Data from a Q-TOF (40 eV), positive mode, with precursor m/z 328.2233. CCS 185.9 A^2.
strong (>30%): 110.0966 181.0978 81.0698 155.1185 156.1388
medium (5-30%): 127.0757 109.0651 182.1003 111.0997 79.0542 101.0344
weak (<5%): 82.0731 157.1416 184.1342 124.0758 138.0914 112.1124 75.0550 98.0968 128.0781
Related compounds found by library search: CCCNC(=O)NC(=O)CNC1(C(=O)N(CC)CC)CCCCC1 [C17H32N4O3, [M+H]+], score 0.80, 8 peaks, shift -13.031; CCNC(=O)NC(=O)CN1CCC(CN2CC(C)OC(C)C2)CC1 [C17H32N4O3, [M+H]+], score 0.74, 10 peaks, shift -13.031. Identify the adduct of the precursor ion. [M+H]+. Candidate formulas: C16H29N3O4 (+0.7 ppm), C9H29N9O2S (-1.4 ppm), C13H30FN3O5 (-2.8 ppm), C12H25N9O2 (+8.9 ppm); 18 CHNOPSFCl formulas within 10 ppm. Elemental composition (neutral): C16H29N3O4. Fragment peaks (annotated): 181.0978 C9H13N2O2+, 110.0966 C7H12N+, 81.0698 C6H9+. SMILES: CCOC(=O)C1(NCC(=O)NC(=O)NC(C)(C)C)CCCCC1. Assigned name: ethyl 1-({2-[(tert-butylcarbamoyl)amino]-2-oxoethyl}amino)cyclohexane-1-carboxylate.
